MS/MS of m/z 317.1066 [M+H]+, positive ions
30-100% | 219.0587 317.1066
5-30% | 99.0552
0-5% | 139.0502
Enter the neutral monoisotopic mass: 316.0994. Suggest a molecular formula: C15H16N4O2S. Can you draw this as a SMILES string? Cc1cc(NC(=O)CSc2nc3cc(C)c(C)cc3[nH]2)no1. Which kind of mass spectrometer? Orbitrap ID-X. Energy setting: NCE 15.
